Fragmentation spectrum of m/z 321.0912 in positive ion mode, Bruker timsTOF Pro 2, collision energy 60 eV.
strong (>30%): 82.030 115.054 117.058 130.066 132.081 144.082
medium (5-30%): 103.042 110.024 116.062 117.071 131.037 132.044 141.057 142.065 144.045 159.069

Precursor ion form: [M+H]+
Which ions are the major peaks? 144.082 C10H10N+, 132.081 C9H10N+, 130.066 C9H8N+, 115.054 C9H7+, 82.030 C4H4NO+
How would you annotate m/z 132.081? C9H10N+
Best-fit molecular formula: C15H16N2O4S
Structural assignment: Cc1cc(C(=O)N2CCCc3cc(S(C)(=O)=O)ccc32)on1
